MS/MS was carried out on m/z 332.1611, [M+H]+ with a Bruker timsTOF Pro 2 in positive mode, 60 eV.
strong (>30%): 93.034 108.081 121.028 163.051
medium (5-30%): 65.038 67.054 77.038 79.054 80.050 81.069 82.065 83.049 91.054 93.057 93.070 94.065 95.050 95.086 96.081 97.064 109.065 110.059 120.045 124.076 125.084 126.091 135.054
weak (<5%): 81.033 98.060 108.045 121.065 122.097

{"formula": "C17H21N3O4", "smiles": "Oc1cccc(-c2nnc(CNC3CCOC34CCOCC4)o2)c1", "name": "3-{5-[({1,8-dioxaspiro[4.5]decan-4-yl}amino)methyl]-1,3,4-oxadiazol-2-yl}phenol"}
